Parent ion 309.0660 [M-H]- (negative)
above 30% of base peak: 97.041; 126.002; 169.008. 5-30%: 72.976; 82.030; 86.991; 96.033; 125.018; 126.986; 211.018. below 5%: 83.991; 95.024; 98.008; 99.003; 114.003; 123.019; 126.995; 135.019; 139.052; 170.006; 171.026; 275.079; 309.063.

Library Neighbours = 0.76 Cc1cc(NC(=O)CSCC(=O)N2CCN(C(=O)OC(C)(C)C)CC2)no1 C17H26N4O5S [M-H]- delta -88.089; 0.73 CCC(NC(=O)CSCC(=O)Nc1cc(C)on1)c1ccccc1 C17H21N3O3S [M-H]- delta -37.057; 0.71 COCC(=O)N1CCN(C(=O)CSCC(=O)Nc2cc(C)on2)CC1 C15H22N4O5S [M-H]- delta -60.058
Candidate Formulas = C12H14N4O4S (-1.0 ppm), C13H20Cl2O4 (-1.9 ppm), C13H15F4O2P (-4.2 ppm), C11H16ClF5O2 (-8.5 ppm), C10H11FN8OS (-9.0 ppm); 67 CHNOPSFCl formulas within 10 ppm
Formula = C12H14N4O4S
Smiles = Cc1cc(NC(=O)CSCC(=O)Nc2cc(C)on2)no1
Instrument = Bruker timsTOF Pro 2
Collision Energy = 20 eV
Ccs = 174.2
